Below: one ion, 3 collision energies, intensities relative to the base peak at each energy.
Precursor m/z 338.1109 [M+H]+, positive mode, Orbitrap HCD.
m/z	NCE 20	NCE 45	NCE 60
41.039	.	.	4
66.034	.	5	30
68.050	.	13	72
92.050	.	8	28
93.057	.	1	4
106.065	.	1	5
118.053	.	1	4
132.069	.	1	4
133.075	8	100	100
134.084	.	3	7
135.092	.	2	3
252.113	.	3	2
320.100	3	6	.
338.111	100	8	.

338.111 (C16H15F3N3O2+) rules the low-energy spectrum, and 133.075 (C8H9N2+) rules the high-energy one.
1. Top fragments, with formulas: 133.075 C8H9N2+; 92.050 C6H6N+
2. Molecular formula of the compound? C16H14F3N3O2
3. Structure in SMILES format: Cc1cc(C(=O)Nc2ccccc2OC(F)(F)F)nc(C2CC2)n1
